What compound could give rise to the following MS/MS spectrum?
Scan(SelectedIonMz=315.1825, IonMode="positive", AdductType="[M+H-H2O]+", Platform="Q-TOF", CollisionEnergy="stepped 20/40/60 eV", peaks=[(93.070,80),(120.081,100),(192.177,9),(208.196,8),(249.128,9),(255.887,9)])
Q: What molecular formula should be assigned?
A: C17H24N4O3
Q: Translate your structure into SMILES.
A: n1c(CNC(=O)N2CCCC(O)(C3CC3)C2)ncc2c1CCOC2
